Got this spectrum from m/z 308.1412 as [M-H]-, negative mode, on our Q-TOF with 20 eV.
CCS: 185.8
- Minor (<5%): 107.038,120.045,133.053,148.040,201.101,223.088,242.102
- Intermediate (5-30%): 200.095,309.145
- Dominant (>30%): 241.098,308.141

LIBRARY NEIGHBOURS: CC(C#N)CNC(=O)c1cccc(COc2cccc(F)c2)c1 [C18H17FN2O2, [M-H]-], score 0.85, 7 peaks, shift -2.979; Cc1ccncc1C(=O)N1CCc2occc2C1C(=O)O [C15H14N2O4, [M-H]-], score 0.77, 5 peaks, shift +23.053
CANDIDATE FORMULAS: C15H20FN3O3 (-1.3 ppm), C18H19N3O2 (+2.4 ppm), C10H20F5N3O2 (+2.9 ppm), C11H24FN5S2 (+8.9 ppm), C13H17F2N7 (-9.3 ppm); 25 CHNOPSFCl formulas within 10 ppm
FORMULA: C18H19N3O2
PRECURSOR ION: C18H18N3O2-
SMILES: Cc1ccc(OCc2cccc(C(=O)NCC(C)C#N)c2)cn1
